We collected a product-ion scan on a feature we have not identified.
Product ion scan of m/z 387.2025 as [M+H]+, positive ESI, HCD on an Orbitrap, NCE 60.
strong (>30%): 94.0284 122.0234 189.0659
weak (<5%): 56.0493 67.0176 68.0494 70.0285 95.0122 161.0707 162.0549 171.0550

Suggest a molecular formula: C20H26N4O4
Putative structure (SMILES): CCc1nnc(C2CC(O)CN2C(=O)c2ccnc(OC3CCCCC3)c2)o1
Title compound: (3R,5R)-1-[2-(cyclohexyloxy)pyridine-4-carbonyl]-5-(5-ethyl-1,3,4-oxadiazol-2-yl)pyrrolidin-3-ol
